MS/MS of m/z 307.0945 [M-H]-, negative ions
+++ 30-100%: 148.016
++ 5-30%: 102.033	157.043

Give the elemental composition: C15H12N6O2
What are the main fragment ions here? 148.016 C6H2N3O2-
Functional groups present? amide, benzene ring, pyrazole
Write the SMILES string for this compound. NC(=O)c1nccnc1C(=O)Nc1cnn(-c2ccccc2)c1
MS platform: Bruker timsTOF Pro 2
CE: 60 eV
CCS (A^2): 184.4
